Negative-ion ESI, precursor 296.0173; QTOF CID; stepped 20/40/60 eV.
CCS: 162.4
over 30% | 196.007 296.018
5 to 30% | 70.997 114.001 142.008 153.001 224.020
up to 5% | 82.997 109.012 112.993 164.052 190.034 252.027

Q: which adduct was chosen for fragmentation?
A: [M-H]-
Q: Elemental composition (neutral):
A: C11H11N3O3S2
Q: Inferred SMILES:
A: Cc1nnsc1C(=O)NC(CC(=O)O)c1cccs1
